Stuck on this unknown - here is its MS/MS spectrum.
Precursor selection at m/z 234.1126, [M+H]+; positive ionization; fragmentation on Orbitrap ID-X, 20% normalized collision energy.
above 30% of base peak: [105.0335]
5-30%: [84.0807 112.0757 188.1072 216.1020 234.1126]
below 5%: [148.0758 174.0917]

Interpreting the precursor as [M+H]+ gives M = 234.1126 - 1.0073, i.e. 233.1053 Da.
5 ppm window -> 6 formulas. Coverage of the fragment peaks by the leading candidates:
C13H15NO3 +0.6 ppm, 100%
C8H16ClN5O +4.2 ppm, 14%
C7H16N5O2P +5.0 ppm, 15%
m/z 188.1072 unexplained by C7H16N5O2P; explained by C13H15NO3 as C12H14NO+.
Top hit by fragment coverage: C13H15NO3 [+0.6 ppm, RDBE 7]
Working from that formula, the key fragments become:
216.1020 C13H14NO2+, loss of water (H2O)
188.1072 C12H14NO+, loss of formic acid (or H2O + CO) (CH2O2)
112.0757 C6H10NO+, loss of C7H6O2
105.0335 C7H5O+, loss of C6H11NO2; benzoyl
84.0807 C5H10N+, loss of C8H6O3; tetrahydropyridinium (piperidine type)
What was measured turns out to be C(=O)(c1ccccc1)N1CCCC(C(=O)O)C1, i.e. C13H15NO3.
